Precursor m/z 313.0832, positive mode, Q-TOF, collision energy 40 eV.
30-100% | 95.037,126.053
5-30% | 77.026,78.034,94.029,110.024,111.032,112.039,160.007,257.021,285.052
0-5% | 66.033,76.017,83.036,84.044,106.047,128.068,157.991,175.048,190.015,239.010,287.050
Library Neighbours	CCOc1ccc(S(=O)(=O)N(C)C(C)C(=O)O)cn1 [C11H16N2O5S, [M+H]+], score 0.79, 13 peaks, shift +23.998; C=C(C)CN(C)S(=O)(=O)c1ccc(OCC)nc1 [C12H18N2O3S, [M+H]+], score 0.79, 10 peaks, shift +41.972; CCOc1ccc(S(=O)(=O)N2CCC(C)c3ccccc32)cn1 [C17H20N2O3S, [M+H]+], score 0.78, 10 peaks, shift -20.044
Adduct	[M+H]+
Candidate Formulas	C11H15F3N2O3S (+1.2 ppm), C9H18ClN4O4P (+1.6 ppm), C11H12F4N2O4 (+8.3 ppm); 71 CHNOPSFCl formulas within 10 ppm
Formula	C11H15F3N2O3S
Smiles	CCOc1ccc(S(=O)(=O)N(CC)CC(F)(F)F)cn1
